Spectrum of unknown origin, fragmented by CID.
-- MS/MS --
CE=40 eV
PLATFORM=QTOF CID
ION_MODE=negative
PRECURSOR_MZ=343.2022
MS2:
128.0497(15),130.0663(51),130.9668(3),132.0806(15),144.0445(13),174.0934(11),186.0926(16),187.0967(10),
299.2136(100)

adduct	[M-H]-
formula	C20H28N2O3
rdbe	8
smiles	CN(CCC(=O)N1Cc2ccccc2C(C(=O)O)C1)C1CCCCC1
